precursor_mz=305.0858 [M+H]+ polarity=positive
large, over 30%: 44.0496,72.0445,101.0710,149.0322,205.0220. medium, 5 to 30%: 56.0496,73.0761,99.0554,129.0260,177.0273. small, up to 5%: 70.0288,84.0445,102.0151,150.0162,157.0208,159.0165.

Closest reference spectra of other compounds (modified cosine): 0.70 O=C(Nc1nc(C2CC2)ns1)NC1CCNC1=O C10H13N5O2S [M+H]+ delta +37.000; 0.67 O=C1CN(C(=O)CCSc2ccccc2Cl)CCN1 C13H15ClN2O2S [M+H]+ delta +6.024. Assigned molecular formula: C11H11F3N4O3. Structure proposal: N1CCN(C(=O)Nc2cc(C(F)(F)F)c[nH]c2=O)CC1=O. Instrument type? Orbitrap ID-X. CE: 60% (normalized).
